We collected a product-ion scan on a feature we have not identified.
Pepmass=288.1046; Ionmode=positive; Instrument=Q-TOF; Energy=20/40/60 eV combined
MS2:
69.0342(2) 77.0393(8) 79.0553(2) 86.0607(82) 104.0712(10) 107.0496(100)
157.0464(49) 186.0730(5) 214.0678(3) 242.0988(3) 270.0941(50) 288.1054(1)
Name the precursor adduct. [M+H]+. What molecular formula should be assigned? C13H15F2NO4. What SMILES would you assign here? CC(CNC(=O)Cc1ccc(OC(F)F)cc1)C(=O)O. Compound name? 3-{2-[4-(difluoromethoxy)phenyl]acetamido}-2-methylpropanoic acid.
